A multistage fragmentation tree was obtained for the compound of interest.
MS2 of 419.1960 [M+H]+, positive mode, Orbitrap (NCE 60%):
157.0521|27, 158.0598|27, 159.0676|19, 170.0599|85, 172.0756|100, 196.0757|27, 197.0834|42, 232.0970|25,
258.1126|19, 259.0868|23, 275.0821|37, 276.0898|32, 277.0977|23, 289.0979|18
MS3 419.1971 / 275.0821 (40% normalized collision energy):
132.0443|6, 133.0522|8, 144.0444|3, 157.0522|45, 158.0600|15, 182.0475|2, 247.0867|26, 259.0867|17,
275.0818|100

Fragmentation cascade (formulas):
C25H27N2O4+, minus C8H16O2 gives C17H11N2O2+
formula: C25H26N2O4
name: CY2
smiles: CCN1C(=CC=Cc2oc3ccccc3[n+]2CCCCCC(=O)[O-])Oc2ccccc21
